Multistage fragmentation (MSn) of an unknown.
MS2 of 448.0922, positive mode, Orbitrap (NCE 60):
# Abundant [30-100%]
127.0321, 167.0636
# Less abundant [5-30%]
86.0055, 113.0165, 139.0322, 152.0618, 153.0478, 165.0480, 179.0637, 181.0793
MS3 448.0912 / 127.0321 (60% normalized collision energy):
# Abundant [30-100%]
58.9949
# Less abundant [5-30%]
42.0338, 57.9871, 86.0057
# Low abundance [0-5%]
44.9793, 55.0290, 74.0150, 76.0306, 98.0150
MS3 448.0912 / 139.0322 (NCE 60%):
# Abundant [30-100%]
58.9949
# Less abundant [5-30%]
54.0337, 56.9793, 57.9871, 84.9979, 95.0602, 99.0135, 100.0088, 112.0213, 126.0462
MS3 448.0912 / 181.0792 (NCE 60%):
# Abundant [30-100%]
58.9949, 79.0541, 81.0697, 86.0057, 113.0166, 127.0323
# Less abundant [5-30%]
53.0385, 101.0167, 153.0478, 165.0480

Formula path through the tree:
C21H23ClN3O2S2+, minus C16H16ClNO2S gives C5H7N2S+
C21H23ClN3O2S2+, minus C15H16ClNO2S gives C6H7N2S+
C21H23ClN3O2S2+, minus C12H10ClNO2S gives C9H13N2S+
How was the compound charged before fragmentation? [M+H]+. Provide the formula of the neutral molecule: C21H22ClN3O2S2. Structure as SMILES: O=S(=O)(NCC1CCCN(c2nccs2)C1)c1cccc(-c2ccc(Cl)cc2)c1.
